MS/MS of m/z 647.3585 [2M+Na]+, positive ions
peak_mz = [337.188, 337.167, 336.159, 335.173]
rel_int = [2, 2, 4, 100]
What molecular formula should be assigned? C19H24N2O2
What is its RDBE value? 9
MS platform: Bruker timsTOF Pro 2
Collision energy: 60 eV
CCS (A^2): 248.7
